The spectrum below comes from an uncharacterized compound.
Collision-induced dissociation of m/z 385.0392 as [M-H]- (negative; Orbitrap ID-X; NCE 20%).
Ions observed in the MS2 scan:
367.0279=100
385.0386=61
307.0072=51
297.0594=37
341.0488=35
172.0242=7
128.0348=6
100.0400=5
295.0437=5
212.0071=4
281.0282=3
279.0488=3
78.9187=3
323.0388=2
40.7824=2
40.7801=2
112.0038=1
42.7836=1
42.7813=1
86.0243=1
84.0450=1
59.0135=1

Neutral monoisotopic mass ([M-H]-): 385.0392 + 1.0073 = 386.0465 Da
Elemental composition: C15H19BrN2O5, -3.3 ppm, RDBE 7.
Annotated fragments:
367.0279 C15H16BrN2O4-, loss of water (H2O)
341.0488 C14H18BrN2O3-, loss of carbon dioxide (CO2)
307.0072 C13H12BrN2O2-, loss of C2H6O3
297.0594 C13H18BrN2O-, loss of C2O4
295.0437 C13H16BrN2O-, loss of C2H2O4
212.0071 C9H11BrN-, loss of C6H7NO5
172.0242 C6H6NO5-, loss of C9H12BrN
128.0348 C5H6NO3-, loss of C10H12BrNO2
100.0400 C4H6NO2-, loss of C11H12BrNO3
Product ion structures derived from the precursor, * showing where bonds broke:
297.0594 *CN(C*)CC(=O)Nc1c(C)cc(C)c(Br)c1C
295.0437 *CN(C*)CC(=O)Nc1c(C)cc(C)c(Br)c1C
212.0071 *Nc1c(C)cc(C)c(Br)c1C
172.0242 *C(=O)CN(CC(=O)O)CC(=O)O
What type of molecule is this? Amino acids, peptides, and analogues
Conclusion: Mebrofenin, C15H19BrN2O5, Cc1cc(C)c(NC(=O)CN(CC(=O)O)CC(=O)O)c(C)c1Br.
